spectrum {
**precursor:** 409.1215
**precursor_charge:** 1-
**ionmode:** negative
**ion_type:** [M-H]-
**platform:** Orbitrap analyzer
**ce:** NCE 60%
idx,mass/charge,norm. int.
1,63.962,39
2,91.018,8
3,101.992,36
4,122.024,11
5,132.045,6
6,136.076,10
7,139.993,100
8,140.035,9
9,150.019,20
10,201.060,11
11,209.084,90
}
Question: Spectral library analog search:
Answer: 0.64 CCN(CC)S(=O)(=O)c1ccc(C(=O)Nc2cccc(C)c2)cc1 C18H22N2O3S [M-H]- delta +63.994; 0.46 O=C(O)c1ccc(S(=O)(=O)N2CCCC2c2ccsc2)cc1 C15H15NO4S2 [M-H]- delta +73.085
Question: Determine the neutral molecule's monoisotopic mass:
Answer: 410.1300
Question: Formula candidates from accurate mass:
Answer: C22H19FN2O5 (+2.4 ppm), C22H22N2O4S (-3.1 ppm), C15H27F4O4PS (-3.9 ppm); 106 CHNOPSFCl formulas within 5 ppm
Question: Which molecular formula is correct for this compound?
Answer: C22H22N2O4S
Question: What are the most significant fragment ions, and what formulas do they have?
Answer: 139.993 C6H4O2S-, 136.076 C8H10NO-, 63.962 O2S-
Question: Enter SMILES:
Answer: N(Cc1ccccc1)C(=O)c1ccc(S(=O)(=O)N(C)c2ccccc2OC)cc1
